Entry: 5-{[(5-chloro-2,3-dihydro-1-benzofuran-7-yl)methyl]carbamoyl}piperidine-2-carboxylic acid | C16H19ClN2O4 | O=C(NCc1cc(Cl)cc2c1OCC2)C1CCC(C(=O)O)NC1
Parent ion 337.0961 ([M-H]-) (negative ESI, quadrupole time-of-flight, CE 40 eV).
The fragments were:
Dominant: 238.065; 208.053; 202.088; 182.038; 171.078; 154.051; 153.012; 110.062 | Intermediate: 337.097; 320.071; 293.106; 276.080; 224.049; 194.040; 188.072; 153.068; 127.088; 122.062; 98.061; 72.045
Ion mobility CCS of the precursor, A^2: 182.1
